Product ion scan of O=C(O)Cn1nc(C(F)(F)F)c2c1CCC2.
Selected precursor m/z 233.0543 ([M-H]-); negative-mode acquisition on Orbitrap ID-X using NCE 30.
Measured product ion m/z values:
x=187.0480 y=3 = C8H6F3N2-
x=171.0419 y=10
x=169.0575 y=94 = C8H7F2N2-
x=161.0325 y=21 = C6H4F3N2-
x=149.0513 y=100 = C8H6FN2-
x=147.0557 y=5 = C8H7N2O-
x=129.0452 y=14 = C8H5N2-
x=119.0610 y=6 = C7H7N2-
x=68.9952 y=49 = CF3-
